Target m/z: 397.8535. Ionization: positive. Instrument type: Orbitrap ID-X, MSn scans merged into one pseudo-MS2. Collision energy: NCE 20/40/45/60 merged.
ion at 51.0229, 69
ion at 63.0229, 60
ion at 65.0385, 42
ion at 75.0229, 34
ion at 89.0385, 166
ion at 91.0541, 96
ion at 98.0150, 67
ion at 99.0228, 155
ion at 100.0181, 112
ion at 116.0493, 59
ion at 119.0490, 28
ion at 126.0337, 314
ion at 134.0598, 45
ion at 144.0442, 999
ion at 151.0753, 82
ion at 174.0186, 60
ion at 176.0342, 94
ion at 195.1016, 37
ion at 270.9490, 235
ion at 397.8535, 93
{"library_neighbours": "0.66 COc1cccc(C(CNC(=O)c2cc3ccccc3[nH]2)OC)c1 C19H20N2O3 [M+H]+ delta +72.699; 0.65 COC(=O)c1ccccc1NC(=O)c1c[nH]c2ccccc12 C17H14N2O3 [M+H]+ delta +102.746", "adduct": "[M+H]+", "formula": "C9H5I2NO", "fragments": "270.9490 C9H6INO+, 144.0442 C9H6NO+, 126.0337 C9H4N+, 116.0493 C8H6N+", "neutral_losses": "I (an iodine radical) to 270.9490", "groups": "phenol; benzene ring; pyridine", "smiles": "Oc1c(I)cc(I)c2cccnc12", "name": "iodoquinol"}
